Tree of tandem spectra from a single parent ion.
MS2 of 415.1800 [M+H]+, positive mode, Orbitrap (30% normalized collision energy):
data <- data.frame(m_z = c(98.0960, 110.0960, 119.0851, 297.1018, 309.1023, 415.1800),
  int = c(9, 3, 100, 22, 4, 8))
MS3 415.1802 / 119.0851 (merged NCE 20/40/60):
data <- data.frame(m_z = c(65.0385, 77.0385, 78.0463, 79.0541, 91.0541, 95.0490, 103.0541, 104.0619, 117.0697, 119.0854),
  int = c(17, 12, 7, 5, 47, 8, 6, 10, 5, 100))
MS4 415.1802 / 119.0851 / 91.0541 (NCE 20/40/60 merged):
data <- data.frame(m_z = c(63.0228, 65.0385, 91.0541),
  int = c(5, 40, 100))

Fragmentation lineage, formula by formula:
C21H27N4O3S+, minus C12H16N4O3S gives C9H11+, minus C2H4 gives C7H7+
Q: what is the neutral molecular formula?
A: C21H26N4O3S
Q: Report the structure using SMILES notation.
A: Cc1ccc(C)c(Cn2nc3c(S(=O)(=O)N4CCCCCC4)cccn3c2=O)c1
